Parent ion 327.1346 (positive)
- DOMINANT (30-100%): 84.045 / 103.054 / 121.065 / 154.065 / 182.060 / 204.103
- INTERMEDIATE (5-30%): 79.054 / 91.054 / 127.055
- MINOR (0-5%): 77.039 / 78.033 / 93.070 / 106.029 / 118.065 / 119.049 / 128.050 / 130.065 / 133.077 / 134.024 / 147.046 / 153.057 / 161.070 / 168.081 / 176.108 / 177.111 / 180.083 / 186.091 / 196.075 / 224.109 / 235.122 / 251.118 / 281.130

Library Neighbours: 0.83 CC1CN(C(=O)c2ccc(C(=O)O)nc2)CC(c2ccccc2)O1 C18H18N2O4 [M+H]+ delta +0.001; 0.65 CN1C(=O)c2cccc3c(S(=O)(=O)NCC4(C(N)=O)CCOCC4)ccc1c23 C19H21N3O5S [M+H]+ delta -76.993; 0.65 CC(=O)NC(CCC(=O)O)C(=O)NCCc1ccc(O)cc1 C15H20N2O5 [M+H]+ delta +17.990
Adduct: [M+H]+
Formula: C18H18N2O4
Fragments: 204.103 C12H14NO2+, 154.065 C11H8N+, 121.065 C8H9O+, 103.054 C8H7+, 84.045 C4H6NO+
Diagnostic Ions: 91.054 = benzyl/tropylium
Name: 5-(2-methyl-5-phenylmorpholine-4-carbonyl)pyridine-2-carboxylic acid
Smiles: CC1CN(C(=O)c2ccc(C(=O)O)nc2)C(c2ccccc2)CO1
Instrument: Bruker timsTOF Pro 2
Collision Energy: 40 eV
Ccs: 174.3
